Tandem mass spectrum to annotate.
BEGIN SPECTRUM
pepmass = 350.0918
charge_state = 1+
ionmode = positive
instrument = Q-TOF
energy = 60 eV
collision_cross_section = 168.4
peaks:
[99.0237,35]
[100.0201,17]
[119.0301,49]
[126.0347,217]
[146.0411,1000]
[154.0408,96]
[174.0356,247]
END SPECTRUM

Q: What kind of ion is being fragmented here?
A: [M+H]+
Q: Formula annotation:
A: C17H11F4N3O
Q: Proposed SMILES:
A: FC(F)(F)CN(C(=O)c1cc(F)cc2cccnc12)c1ccccn1
